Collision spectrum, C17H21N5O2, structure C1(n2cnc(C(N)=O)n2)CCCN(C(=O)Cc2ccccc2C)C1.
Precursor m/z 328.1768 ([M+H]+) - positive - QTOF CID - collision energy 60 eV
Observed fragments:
105.0704,100 C8H9+ | 103.0550,15 C8H7+ | 84.0815,62 C5H10N+ | 79.0548,17 C6H7+ | 77.0393,21 C6H5+
Ion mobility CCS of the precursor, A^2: 175.9
